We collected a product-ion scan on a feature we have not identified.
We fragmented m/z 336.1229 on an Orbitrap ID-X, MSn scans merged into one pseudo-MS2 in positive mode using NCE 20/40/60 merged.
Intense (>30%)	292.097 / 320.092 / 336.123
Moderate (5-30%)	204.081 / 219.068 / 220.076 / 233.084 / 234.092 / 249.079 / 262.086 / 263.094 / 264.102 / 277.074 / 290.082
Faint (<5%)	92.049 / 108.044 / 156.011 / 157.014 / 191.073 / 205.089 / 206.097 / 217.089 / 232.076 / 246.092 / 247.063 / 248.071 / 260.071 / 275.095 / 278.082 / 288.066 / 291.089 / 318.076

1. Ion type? [M]+
2. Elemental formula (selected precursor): C20H18NO4+
3. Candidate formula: C20H18NO4+
4. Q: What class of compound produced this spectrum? Alkaloids and derivatives / Protoberberine alkaloids and derivatives
5. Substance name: Epiberberine
6. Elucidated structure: c12cc(OC)c(OC)cc1CC[n+]1cc3c4c(ccc3cc1-2)OCO4
7. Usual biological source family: Ranunculaceae
